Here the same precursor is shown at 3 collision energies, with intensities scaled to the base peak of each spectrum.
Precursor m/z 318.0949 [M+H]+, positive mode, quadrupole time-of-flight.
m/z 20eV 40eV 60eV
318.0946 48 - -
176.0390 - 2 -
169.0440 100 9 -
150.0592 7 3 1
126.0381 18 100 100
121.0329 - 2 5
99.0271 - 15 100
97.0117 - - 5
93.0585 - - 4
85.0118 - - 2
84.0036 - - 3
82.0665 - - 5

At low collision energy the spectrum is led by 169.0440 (C7H9N2OS+); at high energy, 99.0271 (C5H7S+) takes over.
FRAGMENTS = 169.0440 C7H9N2OS+; 126.0381 C6H8NS+; 99.0271 C5H7S+
FORMULA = C12H19N3O3S2
SMILES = CCc1cnc(CNC(=O)N2CCCS(=O)(=O)CC2)s1
